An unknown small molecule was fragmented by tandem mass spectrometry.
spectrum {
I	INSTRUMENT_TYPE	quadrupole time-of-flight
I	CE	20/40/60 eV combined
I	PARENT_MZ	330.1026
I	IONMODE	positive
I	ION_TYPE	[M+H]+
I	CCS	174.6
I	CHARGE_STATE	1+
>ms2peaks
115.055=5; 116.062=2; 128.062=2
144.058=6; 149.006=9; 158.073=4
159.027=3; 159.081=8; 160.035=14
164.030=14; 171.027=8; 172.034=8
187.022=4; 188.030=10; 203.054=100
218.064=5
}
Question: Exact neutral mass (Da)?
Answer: 329.0946
Question: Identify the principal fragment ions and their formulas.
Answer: 203.054 C12H11OS+; 171.027 C11H7S+; 160.035 C10H8S+
Question: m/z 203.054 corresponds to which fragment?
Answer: C12H11OS+
Question: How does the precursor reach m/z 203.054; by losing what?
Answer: C3H5N5O
Question: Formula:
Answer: C15H15N5O2S
Question: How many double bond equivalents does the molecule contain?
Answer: 11
Question: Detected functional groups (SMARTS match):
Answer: amide, methoxy, benzene ring, thiophene
Question: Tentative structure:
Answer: COc1ccc(-c2csc(CNC(=O)Cn3cnnn3)c2)cc1
